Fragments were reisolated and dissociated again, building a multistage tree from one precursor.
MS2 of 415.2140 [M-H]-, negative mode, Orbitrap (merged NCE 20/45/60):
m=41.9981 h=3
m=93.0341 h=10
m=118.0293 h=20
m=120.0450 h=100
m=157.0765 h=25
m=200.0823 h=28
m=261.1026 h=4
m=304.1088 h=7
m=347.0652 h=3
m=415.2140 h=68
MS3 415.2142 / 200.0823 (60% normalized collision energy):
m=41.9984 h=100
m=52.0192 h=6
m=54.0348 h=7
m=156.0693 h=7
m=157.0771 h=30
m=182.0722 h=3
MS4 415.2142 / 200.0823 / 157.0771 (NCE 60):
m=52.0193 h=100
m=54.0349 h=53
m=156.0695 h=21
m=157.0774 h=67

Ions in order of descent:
C25H27N4O2-, minus C14H17NO gives C11H10N3O-, minus CHNO gives C10H9N2-
{"formula": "C25H28N4O2", "smiles": "N1(C)CCC2(CC1)CC(NC(=O)c1nc(-c3ccccc3)[nH]c1C)c1ccccc1O2"}
